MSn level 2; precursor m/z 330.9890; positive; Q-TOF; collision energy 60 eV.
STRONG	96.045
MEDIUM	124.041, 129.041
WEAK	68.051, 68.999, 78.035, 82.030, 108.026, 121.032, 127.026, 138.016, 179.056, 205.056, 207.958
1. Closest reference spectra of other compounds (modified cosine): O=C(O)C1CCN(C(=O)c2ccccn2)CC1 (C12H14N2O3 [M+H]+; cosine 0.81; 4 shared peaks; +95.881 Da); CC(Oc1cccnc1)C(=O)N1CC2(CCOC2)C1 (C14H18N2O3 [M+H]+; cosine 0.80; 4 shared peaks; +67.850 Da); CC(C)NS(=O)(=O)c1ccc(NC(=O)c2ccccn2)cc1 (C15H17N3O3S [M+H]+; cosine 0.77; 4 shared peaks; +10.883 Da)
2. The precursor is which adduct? [M+H]+
3. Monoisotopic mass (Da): 329.9815
4. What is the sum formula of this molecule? C12H9BrF2N2O2
5. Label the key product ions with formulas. 124.041 C6H6NO2+; 68.051 C4H6N+
6. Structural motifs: amide; benzene ring; aryl fluoride; aryl bromide
7. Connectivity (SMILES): Cc1cc(CC(=O)Nc2c(F)cc(Br)cc2F)no1
